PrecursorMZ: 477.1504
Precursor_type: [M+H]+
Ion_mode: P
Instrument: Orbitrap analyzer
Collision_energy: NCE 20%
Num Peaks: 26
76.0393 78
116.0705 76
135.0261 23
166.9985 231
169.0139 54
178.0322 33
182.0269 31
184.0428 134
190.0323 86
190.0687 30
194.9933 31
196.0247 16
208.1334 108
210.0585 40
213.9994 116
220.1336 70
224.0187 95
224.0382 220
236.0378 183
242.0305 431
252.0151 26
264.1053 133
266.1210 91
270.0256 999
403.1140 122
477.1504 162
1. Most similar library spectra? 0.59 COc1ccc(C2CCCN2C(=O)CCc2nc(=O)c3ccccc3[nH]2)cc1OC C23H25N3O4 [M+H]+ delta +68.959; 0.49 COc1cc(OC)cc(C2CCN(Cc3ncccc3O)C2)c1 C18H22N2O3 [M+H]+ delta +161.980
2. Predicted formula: C23H28N2O5S2
3. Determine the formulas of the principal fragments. 270.0256 C11H12NO3S2+; 242.0305 C10H12NO2S2+; 166.9985 C8H7S2+
4. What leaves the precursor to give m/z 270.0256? C12H17NO2
5. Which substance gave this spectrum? Temocapril
6. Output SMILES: CCOC(=O)C(CCc1ccccc1)NC1CSC(c2cccs2)CN(CC(=O)O)C1=O
